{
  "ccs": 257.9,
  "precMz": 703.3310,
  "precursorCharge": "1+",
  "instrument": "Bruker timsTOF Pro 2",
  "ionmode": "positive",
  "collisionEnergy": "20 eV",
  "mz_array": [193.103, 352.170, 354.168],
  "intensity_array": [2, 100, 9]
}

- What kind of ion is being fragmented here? [2M+H]+
- Formula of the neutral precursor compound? C17H25N3O3S
